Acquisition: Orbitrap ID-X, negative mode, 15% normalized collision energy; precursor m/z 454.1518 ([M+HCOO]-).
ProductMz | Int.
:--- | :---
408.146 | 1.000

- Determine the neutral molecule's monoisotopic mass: 409.1539
- Possible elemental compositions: C24H19N5O2 (-0.7 ppm), C21H28FNO2S2 (-2.3 ppm), C19H19F4N5O (+2.5 ppm); 66 CHNOPSFCl formulas within 5 ppm
- Formula: C24H19N5O2
- Which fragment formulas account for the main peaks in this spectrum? 408.146 C24H18N5O2-
- Which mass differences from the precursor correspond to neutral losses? CH2O2 (formic acid from the adduct) to 408.146
- Sum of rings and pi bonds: 18
- Which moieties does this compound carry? amide; aniline nitrogen; benzene ring; furan; imidazole
- Suggested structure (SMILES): c1c(Nc2c(-c3ccccc3)nc3cnccn23)cccc1C(=O)NCc1ccco1
- Give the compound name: N-[(FURAN-2-YL)METHYL]-3-({2-PHENYLIMIDAZO[1,2-A]PYRAZIN-3-YL}AMINO)BENZAMIDE
